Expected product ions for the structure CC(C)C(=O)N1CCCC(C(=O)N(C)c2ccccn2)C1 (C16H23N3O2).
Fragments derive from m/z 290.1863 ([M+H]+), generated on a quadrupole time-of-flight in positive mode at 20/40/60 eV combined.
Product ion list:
[84.081,43] [109.075,45] [112.076,81] [154.123,38] [182.120,100] [290.189,14]
CCS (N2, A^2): 161.5
